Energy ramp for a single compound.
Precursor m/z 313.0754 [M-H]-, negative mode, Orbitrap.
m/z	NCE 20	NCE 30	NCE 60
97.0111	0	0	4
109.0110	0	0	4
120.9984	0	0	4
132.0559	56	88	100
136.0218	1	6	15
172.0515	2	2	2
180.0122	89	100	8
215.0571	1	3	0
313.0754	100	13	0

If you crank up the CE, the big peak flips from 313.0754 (C15H13N4O2S-) to 132.0559 (C7H6N3-).
Fragment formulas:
180.0122 C8H6NO2S-, 136.0218 C7H6NS-, 132.0559 C7H6N3-
Give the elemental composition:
C15H14N4O2S
Enter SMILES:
c1(C)ccsc1C(=O)NCC(=O)Nc1nc2ccccc2[nH]1
State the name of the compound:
N-(1H-1,3-BENZODIAZOL-2-YL)-2-[(3-METHYLTHIOPHEN-2-YL)FORMAMIDO]ACETAMIDE
